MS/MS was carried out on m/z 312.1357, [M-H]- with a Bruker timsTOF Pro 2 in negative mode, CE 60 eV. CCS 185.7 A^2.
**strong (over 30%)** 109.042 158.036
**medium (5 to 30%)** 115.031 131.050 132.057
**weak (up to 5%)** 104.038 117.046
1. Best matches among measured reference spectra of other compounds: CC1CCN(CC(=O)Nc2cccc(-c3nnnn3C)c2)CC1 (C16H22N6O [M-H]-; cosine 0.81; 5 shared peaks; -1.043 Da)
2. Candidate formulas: C8H21FN7O3P (+0.7 ppm), C17H19N3O3 (+1.1 ppm), C12H20ClN7O (+3.8 ppm), C14H26ClF2NS (-4.1 ppm); 35 CHNOPSFCl formulas within 10 ppm
3. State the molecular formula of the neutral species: C17H19N3O3
4. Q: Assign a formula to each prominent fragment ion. 158.036 C8H4N3O-; 132.057 C7H6N3-; 131.050 C9H7O-; 115.031 C7H3N2-; 109.042 C5H5N2O-
5. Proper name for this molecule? N-[3-(5-cyclopropyl-1,2,4-oxadiazol-3-yl)phenyl]oxane-4-carboxamide
6. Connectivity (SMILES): O=C(Nc1cccc(-c2noc(C3CC3)n2)c1)C1CCOCC1
